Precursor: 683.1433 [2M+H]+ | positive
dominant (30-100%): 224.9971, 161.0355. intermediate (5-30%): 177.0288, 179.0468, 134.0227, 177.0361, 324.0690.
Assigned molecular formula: C13H15N3O6S
Calc. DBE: 8
Output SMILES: CC(CNS(=O)(=O)c1ccc2[nH]c(=O)[nH]c(=O)c2c1)CC(=O)O
Which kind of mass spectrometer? Bruker timsTOF Pro 2
Energy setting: 60 eV
Collision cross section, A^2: 236.6
